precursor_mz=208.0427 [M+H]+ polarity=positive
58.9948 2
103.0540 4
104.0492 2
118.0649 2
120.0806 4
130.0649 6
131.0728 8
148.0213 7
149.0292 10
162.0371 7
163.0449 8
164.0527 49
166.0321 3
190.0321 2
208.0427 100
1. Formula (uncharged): C10H9NO2S
2. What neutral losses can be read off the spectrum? CO2 (carbon dioxide) to 164.0527; CH2O2 (formic acid (or H2O + CO)) to 162.0371
3. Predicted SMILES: Cc1ccc2c(C)c(C(=O)O)sc2n1
4. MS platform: Orbitrap ID-X
5. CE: stepped or merged NCE 20/45/60
